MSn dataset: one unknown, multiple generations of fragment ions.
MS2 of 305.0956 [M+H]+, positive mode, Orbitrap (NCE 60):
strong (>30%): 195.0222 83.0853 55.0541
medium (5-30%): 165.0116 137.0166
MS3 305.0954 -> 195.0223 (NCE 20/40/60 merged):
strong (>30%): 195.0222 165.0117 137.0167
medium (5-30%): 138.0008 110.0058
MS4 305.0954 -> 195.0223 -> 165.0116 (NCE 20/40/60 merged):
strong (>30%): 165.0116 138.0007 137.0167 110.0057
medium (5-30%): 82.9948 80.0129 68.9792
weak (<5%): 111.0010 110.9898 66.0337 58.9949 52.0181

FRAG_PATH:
C15H17N2O3S+ -(C7H10O)-> C8H7N2O2S+ -(CH2O)-> C7H5N2OS+
1. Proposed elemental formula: C15H16N2O3S
2. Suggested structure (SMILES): O=C(Nc1nc2cc3c(cc2s1)OCO3)C1CCCCC1
